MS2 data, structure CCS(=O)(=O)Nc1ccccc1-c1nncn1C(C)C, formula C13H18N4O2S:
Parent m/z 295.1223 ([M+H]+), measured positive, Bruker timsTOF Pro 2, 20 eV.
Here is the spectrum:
Strong [above 30% of base peak] at m/z 160.075, 253.076 [C10H13N4O2S+], 295.123 [C13H19N4O2S+].
Medium [5-30%] at m/z 189.114 [C10H13N4+], 201.114 [C11H13N4+], 202.122.
Weak [below 5%] at m/z 186.103 [C11H12N3+].
Collision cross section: 162.1
